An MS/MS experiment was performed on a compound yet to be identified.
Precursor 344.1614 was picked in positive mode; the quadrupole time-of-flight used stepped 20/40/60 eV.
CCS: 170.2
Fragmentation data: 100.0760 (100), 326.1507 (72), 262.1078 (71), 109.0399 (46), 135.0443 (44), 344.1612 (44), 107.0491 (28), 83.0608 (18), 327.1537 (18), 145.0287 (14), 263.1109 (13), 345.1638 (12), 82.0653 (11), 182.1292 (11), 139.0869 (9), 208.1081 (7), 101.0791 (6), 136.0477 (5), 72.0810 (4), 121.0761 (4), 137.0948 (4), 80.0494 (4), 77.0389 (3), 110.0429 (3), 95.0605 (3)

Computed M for [M+H]+: 344.1614 - 1.0073 = 343.1541
Only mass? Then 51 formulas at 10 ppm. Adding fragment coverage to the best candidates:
C11H21N9O2S +0.7 ppm, 75%
C18H21N3O4 +2.7 ppm, 89%
C16H23F2N3OS +3.3 ppm, 76%
C13H22ClN7O2 +5.2 ppm, 72%
Fragment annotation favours C18H21N3O4, with a +2.7 ppm error and RDBE of 10.
My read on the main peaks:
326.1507 C18H20N3O3+, loss of water (H2O)
262.1078 C14H16NO4+, loss of C4H6N2
145.0287 C9H5O2+, loss of C9H17N3O2
135.0443 C8H7O2+, loss of C10H15N3O2
109.0399 C5H5N2O+, loss of C13H17NO3
107.0491 C7H7O+, loss of C11H15N3O3
100.0760 C5H10NO+, loss of C13H12N2O3; methylene-morpholinium
83.0608 C4H7N2+, loss of C14H15NO4
82.0653 C5H8N+, loss of C13H14N2O4
The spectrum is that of 4-{2-[2-methyl-2-(1-methyl-1H-pyrazol-4-yl)morpholin-4-yl]-2-oxoethyl}benzoic acid, C18H21N3O4, SMILES c1cc(C(=O)O)ccc1CC(=O)N1CCOC(C)(c2cnn(C)c2)C1.
